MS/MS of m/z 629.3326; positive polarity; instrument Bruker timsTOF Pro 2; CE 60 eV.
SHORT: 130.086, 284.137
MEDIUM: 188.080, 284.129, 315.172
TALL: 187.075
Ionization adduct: [2M+H]+. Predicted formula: C18H22N2O3. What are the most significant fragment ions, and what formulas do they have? 315.172 C18H23N2O3+; 284.129 C17H18NO3+; 187.075 C12H11O2+. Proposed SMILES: CC(C)c1ccc2occ(C(=O)NC3CCC(=O)N(C)C3)c2c1.
